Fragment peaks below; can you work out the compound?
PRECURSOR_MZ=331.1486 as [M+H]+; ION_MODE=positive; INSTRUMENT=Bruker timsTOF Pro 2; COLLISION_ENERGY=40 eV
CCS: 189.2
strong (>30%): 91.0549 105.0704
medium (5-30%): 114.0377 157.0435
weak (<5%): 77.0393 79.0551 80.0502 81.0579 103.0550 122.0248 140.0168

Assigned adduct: [M+H]+. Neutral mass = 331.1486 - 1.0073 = 330.1413 Da.
Of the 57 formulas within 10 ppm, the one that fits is C18H22N2O2S (+3.4 ppm, RDBE 9).
Consistent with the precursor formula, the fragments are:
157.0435 C6H9N2OS+, loss of C12H14O
140.0168 C6H6NOS+, loss of C12H17NO
114.0377 C5H8NS+, loss of C13H15NO2
91.0549 C7H7+, loss of C11H16N2O2S; benzyl/tropylium
Matched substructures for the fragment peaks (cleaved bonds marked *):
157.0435 *Nc1cc(C(N)=O)sc1C
140.0168 *c1cc(C(N)=O)sc1C
114.0377 *Nc1cc(*)sc1C
91.0549 *C(*)c1ccccc1
Conclusion: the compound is CCC(C)C(C(=O)Nc1cc(C(N)=O)sc1C)c1ccccc1, formula C18H22N2O2S.
